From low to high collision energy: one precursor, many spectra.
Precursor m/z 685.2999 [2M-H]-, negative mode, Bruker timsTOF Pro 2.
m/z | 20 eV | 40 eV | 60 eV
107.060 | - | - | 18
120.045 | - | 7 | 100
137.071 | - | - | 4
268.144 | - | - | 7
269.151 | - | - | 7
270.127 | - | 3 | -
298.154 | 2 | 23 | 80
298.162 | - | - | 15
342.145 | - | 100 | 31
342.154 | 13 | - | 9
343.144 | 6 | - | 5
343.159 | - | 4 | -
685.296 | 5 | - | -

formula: C18H21N3O4
smiles: C(NC(=O)c1cccc(C(=O)O)c1)C1CCOC1c1ccnn1CC
